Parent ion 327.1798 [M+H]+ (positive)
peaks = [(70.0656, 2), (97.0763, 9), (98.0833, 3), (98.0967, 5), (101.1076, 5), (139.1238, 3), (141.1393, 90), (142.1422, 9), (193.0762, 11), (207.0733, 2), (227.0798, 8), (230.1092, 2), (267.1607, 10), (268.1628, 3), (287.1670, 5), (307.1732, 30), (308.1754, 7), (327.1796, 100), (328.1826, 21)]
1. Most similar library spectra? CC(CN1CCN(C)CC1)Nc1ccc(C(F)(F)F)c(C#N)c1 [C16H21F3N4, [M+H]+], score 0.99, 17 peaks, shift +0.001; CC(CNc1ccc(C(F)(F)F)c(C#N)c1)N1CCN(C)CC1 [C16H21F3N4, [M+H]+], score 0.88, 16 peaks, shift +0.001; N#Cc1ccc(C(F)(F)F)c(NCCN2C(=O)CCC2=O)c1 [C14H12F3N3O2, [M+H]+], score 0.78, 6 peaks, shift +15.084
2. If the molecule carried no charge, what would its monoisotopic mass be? 326.1718
3. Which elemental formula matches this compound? C16H21F3N4
4. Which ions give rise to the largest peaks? 307.1732 C16H21F2N4+; 287.1670 C16H20FN4+; 267.1607 C16H19N4+; 227.0798 C11H10F3N2+; 141.1393 C8H17N2+; 101.1076 C5H13N2+; 98.0967 C6H12N+; 97.0763 C5H9N2+
5. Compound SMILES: CC(CN1CCN(C)CC1)Nc1cc(C#N)ccc1C(F)(F)F
6. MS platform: Bruker timsTOF Pro 2
7. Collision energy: 20 eV
8. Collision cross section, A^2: 173.2
